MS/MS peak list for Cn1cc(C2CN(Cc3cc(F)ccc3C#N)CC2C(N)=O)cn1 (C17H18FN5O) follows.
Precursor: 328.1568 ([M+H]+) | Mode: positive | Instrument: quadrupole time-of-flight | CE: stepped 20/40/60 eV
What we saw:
80.0499[30] 94.0656[62] 95.0613[258] 107.0298[88] 121.0768[83] 123.0801[47] 133.0771[46] 134.0412[609] 135.0926[340] 136.0564[51] 148.0877[47] 149.0783[132] 163.0677[115] 166.0982[68] 187.0671[36] 201.0831[39] 257.1201[167] 283.1360[47] 311.1307[727] 328.1568[1000]
